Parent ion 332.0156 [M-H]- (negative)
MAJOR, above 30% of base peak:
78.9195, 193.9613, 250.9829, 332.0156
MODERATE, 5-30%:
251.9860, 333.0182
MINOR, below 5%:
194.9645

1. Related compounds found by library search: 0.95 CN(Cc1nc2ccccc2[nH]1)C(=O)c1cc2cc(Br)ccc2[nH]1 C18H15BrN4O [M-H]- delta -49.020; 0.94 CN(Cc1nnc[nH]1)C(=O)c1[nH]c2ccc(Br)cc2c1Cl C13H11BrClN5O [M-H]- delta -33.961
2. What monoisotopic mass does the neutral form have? 333.0225
3. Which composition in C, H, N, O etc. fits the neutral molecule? C13H12BrN5O
4. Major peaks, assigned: 250.9829 C10H8BrN2O-, 193.9613 C8H5BrN-, 78.9195 Br-
5. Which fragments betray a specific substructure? 78.9195 = bromide
6. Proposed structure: CN(Cc1nnc[nH]1)C(=O)c1cc2cc(Br)ccc2[nH]1
7. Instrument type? Bruker timsTOF Pro 2
8. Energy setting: stepped 20/40/60 eV
9. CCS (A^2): 165.7
